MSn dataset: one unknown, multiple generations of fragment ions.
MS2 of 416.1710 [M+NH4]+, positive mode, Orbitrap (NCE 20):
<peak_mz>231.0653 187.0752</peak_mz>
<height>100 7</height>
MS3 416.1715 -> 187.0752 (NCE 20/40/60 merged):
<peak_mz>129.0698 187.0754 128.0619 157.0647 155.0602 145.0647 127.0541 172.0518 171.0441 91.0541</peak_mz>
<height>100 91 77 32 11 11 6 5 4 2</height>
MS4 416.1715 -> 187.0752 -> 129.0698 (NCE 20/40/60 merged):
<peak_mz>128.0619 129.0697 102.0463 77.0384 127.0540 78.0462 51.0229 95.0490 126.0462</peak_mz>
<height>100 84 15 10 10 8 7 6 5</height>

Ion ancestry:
C22H26NO7+ -(C10H15NO5)-> C12H11O2+ -(C2H2O2)-> C10H9+
Question: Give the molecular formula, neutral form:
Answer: C22H22O7
Question: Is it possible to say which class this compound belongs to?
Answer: Lignans, neolignans and related compounds > Lignan lactones
Question: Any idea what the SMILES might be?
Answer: COc1cc(C2c3cc4c(cc3CC3COC(=O)C32)OCO4)cc(OC)c1OC
Question: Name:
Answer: Deoxypodophyllotoxin
Question: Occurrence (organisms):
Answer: Anthriscus sylvestris, Podophyllum peltatum, Sinopodophyllum hexandrum, Hernandia ovigera and 24 more
